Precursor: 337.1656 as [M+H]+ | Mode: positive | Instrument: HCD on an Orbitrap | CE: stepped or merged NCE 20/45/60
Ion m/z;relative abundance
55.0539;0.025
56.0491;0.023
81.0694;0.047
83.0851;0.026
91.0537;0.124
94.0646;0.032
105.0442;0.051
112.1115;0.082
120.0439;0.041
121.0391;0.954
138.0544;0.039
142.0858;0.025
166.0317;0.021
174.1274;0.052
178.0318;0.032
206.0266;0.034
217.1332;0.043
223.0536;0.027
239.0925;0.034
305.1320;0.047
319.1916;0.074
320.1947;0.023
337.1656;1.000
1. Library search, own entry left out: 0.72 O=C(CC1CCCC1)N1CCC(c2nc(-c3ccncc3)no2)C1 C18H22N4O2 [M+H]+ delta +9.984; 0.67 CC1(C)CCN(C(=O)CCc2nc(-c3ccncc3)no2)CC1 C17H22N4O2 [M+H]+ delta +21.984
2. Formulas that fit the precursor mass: C19H20N4O2 (-0.9 ppm), C14H20F4N4O (+3.0 ppm), C12H17FN10O (+3.7 ppm); 21 CHNOPSFCl formulas within 5 ppm
3. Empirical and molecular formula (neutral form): C19H20N4O2
4. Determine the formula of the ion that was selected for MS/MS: C19H21N4O2+
5. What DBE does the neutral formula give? 12
6. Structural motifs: amide; benzene ring; pyridine
7. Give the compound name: 4-methyl-N-{2-[3-(4-pyridinyl)-1,2,4-oxadiazol-5-yl]phenyl}pentanamide
8. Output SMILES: CC(C)CCC(=O)Nc1ccccc1-c1nc(-c2ccncc2)no1
